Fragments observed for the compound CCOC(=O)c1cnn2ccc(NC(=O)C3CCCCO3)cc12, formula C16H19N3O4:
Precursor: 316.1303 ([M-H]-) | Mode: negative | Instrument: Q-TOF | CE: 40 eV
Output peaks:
Ion m/z	Int.	ion
131.0493	53
132.0568	57	C7H6N3-
157.0279	11
158.0359	69	C8H4N3O-
175.0388	17
176.0469	15	C8H6N3O2-
204.0785	100	C10H10N3O2-
216.1034	51
243.1019	22
244.1098	66	C13H14N3O2-
288.0994	35	C14H14N3O4-
316.1311	51	C16H18N3O4-
